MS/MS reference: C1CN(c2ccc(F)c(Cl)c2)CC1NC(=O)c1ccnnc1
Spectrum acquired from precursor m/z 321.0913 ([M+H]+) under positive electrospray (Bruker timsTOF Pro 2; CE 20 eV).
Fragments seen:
109.040 24
126.067 15
158.018 2
164.083 4
176.083 3
196.033 53
198.049 16
241.055 3
265.054 3
321.092 100
Collision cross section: 177.5
